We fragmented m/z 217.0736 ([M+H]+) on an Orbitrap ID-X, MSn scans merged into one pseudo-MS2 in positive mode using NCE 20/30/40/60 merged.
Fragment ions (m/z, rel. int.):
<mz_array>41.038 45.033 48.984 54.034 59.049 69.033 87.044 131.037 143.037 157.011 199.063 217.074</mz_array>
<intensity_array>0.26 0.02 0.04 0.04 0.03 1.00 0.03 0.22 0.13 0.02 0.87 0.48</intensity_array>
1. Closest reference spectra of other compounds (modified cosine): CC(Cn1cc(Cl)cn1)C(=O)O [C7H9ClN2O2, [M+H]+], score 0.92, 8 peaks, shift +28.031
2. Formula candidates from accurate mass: C8H13N2O3P (-0.3 ppm), C9H13ClN2O2 (-1.1 ppm), C7H9FN4O3 (+2.1 ppm), C4H14Cl2N6 (+2.9 ppm), C5H11F3N4S (+3.1 ppm)
3. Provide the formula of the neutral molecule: C9H13ClN2O2
4. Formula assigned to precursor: C9H14ClN2O2+
5. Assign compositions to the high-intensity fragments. 199.063 C9H12ClN2O+; 69.033 C4H5O+; 41.038 C3H5+
6. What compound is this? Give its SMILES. Cc1nn(CC(C)C(=O)O)c(C)c1Cl
